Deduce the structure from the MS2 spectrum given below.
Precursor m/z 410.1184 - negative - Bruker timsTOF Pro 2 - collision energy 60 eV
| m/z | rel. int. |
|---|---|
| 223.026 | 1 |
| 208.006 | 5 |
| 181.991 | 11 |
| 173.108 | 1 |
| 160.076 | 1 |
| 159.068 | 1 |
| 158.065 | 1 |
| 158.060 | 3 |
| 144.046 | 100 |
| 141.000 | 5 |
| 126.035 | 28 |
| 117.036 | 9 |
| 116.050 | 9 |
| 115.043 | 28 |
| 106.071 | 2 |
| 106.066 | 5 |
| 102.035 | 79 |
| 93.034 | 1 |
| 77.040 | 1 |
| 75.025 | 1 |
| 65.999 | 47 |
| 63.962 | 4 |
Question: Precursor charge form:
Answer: [M-H]-
Question: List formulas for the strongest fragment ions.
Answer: 208.006 C9H6NO3S-; 144.046 C9H6NO-; 126.035 C9H4N-; 116.050 C8H6N-; 115.043 C8H5N-; 106.066 C7H8N-; 102.035 C7H4N-; 65.999 C3NO-
Question: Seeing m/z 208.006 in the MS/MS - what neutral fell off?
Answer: C12H14N2O
Question: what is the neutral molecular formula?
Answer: C21H21N3O4S
Question: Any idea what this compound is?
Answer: N-[1-(4-methylphenyl)-2-oxopiperidin-3-yl]-2-(1,2-oxazol-5-yl)benzene-1-sulfonamide
Question: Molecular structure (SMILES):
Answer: c1(-c2ccno2)ccccc1S(=O)(=O)NC1CCCN(c2ccc(C)cc2)C1=O
